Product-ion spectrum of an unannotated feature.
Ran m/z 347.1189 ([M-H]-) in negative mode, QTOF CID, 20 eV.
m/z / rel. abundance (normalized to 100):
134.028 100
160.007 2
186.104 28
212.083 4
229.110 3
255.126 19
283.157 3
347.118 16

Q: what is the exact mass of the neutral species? 348.1256
Composition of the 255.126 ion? C14H15N4O-
Empirical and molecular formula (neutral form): C16H20N4O3S
Proposed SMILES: c1cc(-n2nc(NC(=O)N3CCS(=O)(=O)CC3)cc2C)ccc1C
